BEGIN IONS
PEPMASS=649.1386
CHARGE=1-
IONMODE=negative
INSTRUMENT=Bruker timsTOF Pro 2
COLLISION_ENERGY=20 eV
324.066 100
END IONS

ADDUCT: [2M-H]-
NEUTRAL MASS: 325.0732
FORMULA: C13H15N3O5S
PRECURSOR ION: C26H29N6O10S2-
RDBE: 8
